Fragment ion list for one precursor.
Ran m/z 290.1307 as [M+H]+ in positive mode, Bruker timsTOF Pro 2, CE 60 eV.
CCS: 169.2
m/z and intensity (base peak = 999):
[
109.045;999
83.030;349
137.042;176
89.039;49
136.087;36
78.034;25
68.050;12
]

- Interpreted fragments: 136.087 C7H10N3+, 109.045 C7H6F+, 89.039 C7H5+
- Any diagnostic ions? 109.045 = fluorobenzyl
- Formula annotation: C15H16FN3O2
- Sum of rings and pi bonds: 9
- Functional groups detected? ester, benzene ring, aryl fluoride
- Name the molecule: (4-cyclopropyl-5-methyl-4H-1,2,4-triazol-3-yl)methyl 4-fluoro-3-methylbenzoate
- Deduced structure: Cc1cc(C(=O)OCc2nnc(C)n2C2CC2)ccc1F
